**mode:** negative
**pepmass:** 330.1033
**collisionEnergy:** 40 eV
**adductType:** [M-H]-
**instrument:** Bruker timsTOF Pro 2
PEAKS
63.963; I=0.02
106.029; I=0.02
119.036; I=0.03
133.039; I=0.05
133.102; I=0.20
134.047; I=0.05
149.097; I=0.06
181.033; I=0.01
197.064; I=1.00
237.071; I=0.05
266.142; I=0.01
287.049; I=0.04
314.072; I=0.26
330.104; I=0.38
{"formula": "C15H17N5O2S", "smiles": "c1(CC)cc(S(=O)(=O)Nc2nc3cnccn3n2)ccc1CC"}
